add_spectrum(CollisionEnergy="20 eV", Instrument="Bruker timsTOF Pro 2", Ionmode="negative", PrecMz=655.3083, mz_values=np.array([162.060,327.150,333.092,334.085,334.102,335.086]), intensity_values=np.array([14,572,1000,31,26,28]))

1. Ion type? [2M-H]-
2. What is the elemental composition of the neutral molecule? C14H24N4O3S
3. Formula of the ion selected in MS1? C28H47N8O6S2-
4. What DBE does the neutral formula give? 5
5. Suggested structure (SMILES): CC1CN(C(=O)Nc2cn(C)nc2C(C)C)CCS(=O)(=O)C1
